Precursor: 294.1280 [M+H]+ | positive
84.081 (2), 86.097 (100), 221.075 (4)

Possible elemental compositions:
C14H16F5N (+1.5 ppm), C8H18F3N3O5 (+3.0 ppm), C14H19N3O2S (+3.2 ppm), C16H17F2NO2 (-6.9 ppm); 28 CHNOPSFCl formulas within 10 ppm
Empirical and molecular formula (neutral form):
C14H19N3O2S
Formula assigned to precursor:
C14H20N3O2S+
Report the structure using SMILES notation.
n1c(NC(=O)C(C)(C)N(C)C)sc2cc(OC)ccc12
Which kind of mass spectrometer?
Bruker timsTOF Pro 2
Which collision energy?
40 eV
